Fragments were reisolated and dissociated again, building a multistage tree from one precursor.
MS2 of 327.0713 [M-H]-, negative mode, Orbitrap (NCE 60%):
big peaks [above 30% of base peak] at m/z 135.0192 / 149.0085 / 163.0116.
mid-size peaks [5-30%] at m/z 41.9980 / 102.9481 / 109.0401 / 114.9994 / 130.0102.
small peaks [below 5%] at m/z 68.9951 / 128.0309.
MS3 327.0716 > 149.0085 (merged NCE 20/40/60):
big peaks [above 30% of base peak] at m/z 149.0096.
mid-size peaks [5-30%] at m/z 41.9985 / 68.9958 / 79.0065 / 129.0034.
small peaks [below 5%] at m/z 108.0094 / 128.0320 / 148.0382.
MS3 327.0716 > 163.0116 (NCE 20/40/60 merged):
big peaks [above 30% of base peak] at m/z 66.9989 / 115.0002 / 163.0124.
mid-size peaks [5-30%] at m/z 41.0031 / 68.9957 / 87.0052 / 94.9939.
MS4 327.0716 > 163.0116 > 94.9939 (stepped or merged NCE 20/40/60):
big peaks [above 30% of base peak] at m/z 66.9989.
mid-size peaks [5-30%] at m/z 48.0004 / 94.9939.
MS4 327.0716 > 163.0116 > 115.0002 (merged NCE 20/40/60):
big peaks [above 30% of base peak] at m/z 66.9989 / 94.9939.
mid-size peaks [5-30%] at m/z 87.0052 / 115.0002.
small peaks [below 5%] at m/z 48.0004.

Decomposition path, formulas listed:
C13H10F3N4O3- -(C5H9FN2O3)-> C8HF2N2-
Question: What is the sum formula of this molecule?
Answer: C13H11F3N4O3
Question: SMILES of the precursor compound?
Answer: c1ccc(O)c(NC(=O)C(C)n2nc(C(F)(F)F)ccc2=O)n1
